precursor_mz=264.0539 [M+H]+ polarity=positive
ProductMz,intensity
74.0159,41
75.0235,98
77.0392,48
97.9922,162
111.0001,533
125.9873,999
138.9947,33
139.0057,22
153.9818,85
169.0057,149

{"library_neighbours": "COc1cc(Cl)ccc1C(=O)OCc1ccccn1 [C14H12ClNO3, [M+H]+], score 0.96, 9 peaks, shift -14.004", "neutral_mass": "263.0462", "formula": "C12H10ClN3O2", "smiles": "COc1cc(Cl)ccc1C(=O)Nc1cnccn1", "instrument": "Bruker timsTOF Pro 2", "collision_energy": "60 eV", "ccs": "160.2"}
